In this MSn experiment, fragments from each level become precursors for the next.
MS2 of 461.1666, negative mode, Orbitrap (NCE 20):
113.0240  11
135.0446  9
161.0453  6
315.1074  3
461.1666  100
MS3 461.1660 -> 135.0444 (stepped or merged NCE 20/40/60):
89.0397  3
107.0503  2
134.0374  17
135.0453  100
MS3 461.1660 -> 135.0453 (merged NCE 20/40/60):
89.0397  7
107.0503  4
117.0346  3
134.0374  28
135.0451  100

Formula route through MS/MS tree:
C20H29O12- -(C12H22O10)-> C8H7O2-
C20H29O12- -(C12H22O10)-> C8H7O2-
Adduct: [M-H]-
Formula: C20H30O12
Smiles: CC1OC(OC2C(O)C(CO)OC(OCCc3ccc(O)c(O)c3)C2O)C(O)C(O)C1O
Name: Verbasoside
